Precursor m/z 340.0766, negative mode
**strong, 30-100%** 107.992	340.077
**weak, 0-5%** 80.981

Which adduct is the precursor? [M-H]-. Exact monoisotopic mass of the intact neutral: 341.0834. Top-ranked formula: C17H15N3O3S. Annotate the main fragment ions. 107.992 C5H2NS-. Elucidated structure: s1c(C#N)ccc1C(=O)Nc1cccc(C(=O)N2CCOCC2)c1. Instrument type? Bruker timsTOF Pro 2. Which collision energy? stepped 20/40/60 eV. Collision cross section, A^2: 181.7.
